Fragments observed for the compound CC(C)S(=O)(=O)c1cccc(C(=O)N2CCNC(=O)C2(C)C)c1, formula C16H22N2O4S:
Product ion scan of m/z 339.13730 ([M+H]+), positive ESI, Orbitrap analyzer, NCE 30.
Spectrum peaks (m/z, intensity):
- tall (30-100%): 254.08426 [C12H16NO3S+], 311.14236 [C15H23N2O3S+]
- medium (5-30%): 211.04216 [C10H11O3S+], 58.06479 [C3H8N+], 44.04927 [C2H6N+], 212.03731 [C9H10NO3S+], 190.08575 [C11H12NO2+], 245.07416, 191.08923, 174.09096 [C11H12NO+], 111.09132 [C6H11N2+], 112.07524 [C6H10NO+]
- short (0-5%): 253.10040 [C12H17N2O2S+], 268.10001 [C13H18NO3S+], 84.08031 [C5H10N+], 168.99484 [C7H5O3S+]
